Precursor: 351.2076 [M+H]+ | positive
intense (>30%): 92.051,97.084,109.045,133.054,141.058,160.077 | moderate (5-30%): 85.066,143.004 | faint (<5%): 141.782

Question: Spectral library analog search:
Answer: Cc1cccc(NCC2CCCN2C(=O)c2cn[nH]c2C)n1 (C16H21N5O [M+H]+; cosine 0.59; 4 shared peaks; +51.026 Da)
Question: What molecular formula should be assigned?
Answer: C19H27FN2O3
Question: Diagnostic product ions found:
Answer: 109.045 = fluorobenzyl
Question: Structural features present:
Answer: amide; lactam; alcohol; benzene ring; aryl fluoride
Question: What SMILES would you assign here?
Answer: CC(C)C(c1ccc(F)cc1)N(C)C(=O)CN1CCCCC(O)C1=O
Question: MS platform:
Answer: Bruker timsTOF Pro 2
Question: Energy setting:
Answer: 60 eV
Question: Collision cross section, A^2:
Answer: 194.6
